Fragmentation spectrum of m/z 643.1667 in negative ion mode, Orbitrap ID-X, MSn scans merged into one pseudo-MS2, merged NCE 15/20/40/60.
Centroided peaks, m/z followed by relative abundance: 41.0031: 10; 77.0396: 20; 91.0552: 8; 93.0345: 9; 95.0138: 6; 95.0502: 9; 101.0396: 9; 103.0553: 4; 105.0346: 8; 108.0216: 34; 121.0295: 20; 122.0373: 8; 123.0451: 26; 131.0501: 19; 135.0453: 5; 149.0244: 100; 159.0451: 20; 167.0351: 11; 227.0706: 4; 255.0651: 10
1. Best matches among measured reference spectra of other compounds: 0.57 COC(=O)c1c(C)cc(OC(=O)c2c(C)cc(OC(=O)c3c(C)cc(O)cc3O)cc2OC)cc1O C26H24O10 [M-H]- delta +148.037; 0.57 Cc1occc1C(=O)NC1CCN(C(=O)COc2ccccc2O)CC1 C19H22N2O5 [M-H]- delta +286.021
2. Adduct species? [M+HCOO]-
3. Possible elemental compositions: C30H30O13 (-0.2 ppm), C31H31FO9S (+2.0 ppm), C30H27ClN8O2S (+3.1 ppm), C27H28ClF5N6S (-3.3 ppm), C25H31ClF4N2O8 (-3.4 ppm); 442 CHNOPSFCl formulas within 5 ppm
4. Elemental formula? C30H30O13
5. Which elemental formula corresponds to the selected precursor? C31H31O15-
6. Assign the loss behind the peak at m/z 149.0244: C23H26O12
7. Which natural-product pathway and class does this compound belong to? Shikimates and Phenylpropanoids; Phenylethanoids (C6-C2)
8. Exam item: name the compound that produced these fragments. Jacaglabroside b
9. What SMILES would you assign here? O=C1C=CC(O)(CC(=O)OCC2OC(OC(=O)CC3(O)C=CC(=O)C=C3)C(OC(=O)Cc3ccccc3)C(O)C2O)C=C1
10. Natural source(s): Jacaranda glabra
